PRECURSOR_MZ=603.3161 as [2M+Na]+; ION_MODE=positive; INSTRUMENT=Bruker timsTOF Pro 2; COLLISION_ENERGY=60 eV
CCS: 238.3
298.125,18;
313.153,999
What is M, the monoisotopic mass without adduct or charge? 290.1630
Chemical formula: C16H22N2O3
Precursor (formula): C32H44N4NaO6+
Which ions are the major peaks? 313.153 C16H22N2NaO3+
